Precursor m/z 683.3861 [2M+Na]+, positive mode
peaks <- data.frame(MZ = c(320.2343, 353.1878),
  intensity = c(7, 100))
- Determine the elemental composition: C16H30N2O3S
- Which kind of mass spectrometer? Bruker timsTOF Pro 2
- Energy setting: 40 eV
- CCS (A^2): 270.1
